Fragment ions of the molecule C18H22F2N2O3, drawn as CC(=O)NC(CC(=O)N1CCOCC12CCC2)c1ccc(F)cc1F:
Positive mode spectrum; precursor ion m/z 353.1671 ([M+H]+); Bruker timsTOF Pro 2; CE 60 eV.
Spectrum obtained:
142.047 1000 "C7H6F2N+", 139.036 428 "C8H5F2+", 167.031 226 "C9H5F2O+", 119.030 187 "C8H4F+", 115.036 69 "C6H5F2+", 147.036 45, 99.023 29
CCS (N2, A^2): 181.9
